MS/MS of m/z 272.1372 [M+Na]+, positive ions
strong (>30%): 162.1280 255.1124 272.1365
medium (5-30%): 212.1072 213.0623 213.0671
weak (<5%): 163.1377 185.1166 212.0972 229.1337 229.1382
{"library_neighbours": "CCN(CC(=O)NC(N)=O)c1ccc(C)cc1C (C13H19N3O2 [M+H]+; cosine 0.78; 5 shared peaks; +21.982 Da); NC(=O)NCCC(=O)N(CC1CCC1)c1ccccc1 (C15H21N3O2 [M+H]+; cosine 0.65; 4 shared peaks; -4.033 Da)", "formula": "C13H19N3O2", "neutral_losses": "H3N (ammonia) to 255.1124; CHNO (isocyanic acid) to 229.1337", "smiles": "Cc1ccccc1N(CC(=O)NC(N)=O)C(C)C", "instrument": "Bruker timsTOF Pro 2", "collision_energy": "20 eV", "ccs": "171.9"}
